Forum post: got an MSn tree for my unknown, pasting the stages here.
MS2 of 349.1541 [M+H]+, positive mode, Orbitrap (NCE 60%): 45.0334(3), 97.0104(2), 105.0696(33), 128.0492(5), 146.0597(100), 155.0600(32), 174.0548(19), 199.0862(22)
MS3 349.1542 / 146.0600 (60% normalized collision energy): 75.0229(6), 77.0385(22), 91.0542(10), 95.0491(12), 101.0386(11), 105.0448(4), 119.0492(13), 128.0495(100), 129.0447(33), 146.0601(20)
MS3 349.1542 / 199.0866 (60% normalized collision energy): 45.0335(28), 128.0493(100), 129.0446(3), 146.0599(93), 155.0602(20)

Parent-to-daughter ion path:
C21H21N2O3+, minus C12H13NO2 gives C9H8NO+
C21H21N2O3+, minus C9H10O2 gives C12H11N2O+
Q: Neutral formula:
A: C21H20N2O3
Q: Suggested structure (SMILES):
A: Cc1ccc(CC(=O)OCCNC(=O)c2ccc3ccccc3n2)cc1
